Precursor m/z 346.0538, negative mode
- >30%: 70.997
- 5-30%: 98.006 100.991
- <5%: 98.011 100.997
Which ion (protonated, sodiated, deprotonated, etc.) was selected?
[M-H]-
Monoisotopic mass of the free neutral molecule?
347.0608
Determine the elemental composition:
C15H14ClN5OS
Identify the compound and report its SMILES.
Cc1ccc(CNC(=O)c2scnc2C)c(-n2cc(Cl)cn2)n1
Which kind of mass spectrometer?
Bruker timsTOF Pro 2
Energy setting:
60 eV
CCS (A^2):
182.1
